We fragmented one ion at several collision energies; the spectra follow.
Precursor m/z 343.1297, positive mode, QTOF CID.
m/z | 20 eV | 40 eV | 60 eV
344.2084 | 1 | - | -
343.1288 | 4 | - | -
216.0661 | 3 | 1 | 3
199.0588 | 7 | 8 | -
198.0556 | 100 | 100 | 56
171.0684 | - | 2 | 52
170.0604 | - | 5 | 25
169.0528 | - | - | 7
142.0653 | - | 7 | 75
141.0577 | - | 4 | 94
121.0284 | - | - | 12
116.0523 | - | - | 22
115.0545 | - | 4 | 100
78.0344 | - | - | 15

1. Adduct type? [M+H]+
2. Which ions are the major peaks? 198.0556 C12H8NO2+; 171.0684 C11H9NO+; 170.0604 C11H8NO+; 142.0653 C10H8N+; 141.0577 C10H7N+; 121.0284 C7H5O2+; 78.0344 C5H4N+
3. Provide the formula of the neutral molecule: C18H18N2O5
4. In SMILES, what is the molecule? O=C(O)CC1COCCN1C(=O)c1ccc(Oc2cccnc2)cc1
